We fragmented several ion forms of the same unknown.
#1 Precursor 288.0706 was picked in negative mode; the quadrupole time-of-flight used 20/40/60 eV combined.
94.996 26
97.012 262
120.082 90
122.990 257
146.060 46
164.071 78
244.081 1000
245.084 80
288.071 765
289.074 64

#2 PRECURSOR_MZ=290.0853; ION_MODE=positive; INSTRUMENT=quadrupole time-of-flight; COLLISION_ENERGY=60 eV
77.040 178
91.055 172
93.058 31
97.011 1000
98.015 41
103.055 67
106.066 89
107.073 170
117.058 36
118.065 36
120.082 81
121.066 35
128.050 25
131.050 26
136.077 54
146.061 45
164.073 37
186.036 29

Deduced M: 289.0779 from 288.0706 as [M-H]-, 289.0780 from 290.0853 as [M+H]+.
So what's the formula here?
C15H15NO3S
Note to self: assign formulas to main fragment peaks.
from the [M+H]+ precursor, 107.073 C7H9N+; 106.066 C7H8N+; 97.011 C5H5S+; 91.055 C7H7+; 77.040 C6H5+
Can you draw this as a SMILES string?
Cc1cc(C)c(C(=O)O)cc1NC(=O)Cc1ccsc1
